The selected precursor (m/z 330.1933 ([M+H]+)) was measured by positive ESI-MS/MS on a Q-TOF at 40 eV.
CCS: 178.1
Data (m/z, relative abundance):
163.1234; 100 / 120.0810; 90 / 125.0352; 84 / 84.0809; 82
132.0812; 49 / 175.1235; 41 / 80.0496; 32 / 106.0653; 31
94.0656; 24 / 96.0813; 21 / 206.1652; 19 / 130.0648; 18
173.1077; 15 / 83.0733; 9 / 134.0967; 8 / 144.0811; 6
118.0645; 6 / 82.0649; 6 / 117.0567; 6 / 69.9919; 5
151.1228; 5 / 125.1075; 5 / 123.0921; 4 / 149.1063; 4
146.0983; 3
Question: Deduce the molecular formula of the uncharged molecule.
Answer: C17H23N5O2
Question: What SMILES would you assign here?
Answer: Cc1cc(NC(=O)N(C)CC2CCN(C)C2c2cccnc2)no1
Question: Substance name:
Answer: 3-methyl-1-(5-methyl-1,2-oxazol-3-yl)-3-{[(2R,3S)-1-methyl-2-(pyridin-3-yl)pyrrolidin-3-yl]methyl}urea
